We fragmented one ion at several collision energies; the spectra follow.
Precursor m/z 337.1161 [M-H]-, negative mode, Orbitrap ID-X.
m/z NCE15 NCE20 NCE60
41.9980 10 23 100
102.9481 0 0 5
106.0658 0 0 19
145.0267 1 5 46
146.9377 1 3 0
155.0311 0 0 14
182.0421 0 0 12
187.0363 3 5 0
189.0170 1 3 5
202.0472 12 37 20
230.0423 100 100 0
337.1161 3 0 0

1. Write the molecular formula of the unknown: C17H17F3N2O2
2. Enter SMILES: Cc1ccc(NC(=O)NCC(O)c2ccc(C(F)(F)F)cc2)cc1
